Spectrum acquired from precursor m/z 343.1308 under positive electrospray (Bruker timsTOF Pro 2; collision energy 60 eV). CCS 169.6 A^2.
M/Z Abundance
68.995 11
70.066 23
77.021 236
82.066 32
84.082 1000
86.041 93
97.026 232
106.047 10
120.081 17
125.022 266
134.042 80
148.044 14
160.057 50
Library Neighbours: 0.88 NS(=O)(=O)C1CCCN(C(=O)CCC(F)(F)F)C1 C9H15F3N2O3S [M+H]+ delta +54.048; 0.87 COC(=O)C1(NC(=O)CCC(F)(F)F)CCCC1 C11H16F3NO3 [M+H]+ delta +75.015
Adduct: [M+H]+
Formula: C13H21F3N2O3S
Fragments: 160.057 C7H8F2NO+, 125.022 C4H4F3O+, 97.026 C3H4F3+, 84.082 C5H10N+, 82.066 C5H8N+, 77.021 C3H3F2+
Diagnostic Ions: 84.082 = tetrahydropyridinium (piperidine type); 70.066 = pyrrolinium (proline/pyrrolidine immonium)
Smiles: O=C(CCC(F)(F)F)N1CCC(S(=O)(=O)N2CCCC2)CC1
Name: 4,4,4-trifluoro-1-[4-(pyrrolidine-1-sulfonyl)piperidin-1-yl]butan-1-one
